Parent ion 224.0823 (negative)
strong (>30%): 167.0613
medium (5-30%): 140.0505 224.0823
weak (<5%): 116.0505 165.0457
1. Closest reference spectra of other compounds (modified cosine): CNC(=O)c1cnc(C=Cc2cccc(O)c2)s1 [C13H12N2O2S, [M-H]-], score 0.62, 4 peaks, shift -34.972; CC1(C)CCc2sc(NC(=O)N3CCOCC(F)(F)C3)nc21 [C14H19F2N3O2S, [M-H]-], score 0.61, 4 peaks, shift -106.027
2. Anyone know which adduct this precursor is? [M-H]-
3. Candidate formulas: C13H11N3O (-2.8 ppm), C8H11F4N3 (+3.0 ppm), C6H8FN9 (+4.0 ppm), C5H13ClFN7 (-4.1 ppm)
4. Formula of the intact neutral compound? C13H11N3O
5. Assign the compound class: Organoheterocyclic compounds > Indoles and derivatives > Pyridoindoles
6. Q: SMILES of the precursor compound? CNC(=O)c1cc2c(cn1)[nH]c1ccccc12
7. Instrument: Orbitrap ID-X, MSn scans merged into one pseudo-MS2
8. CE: NCE 20/40/45/60 merged
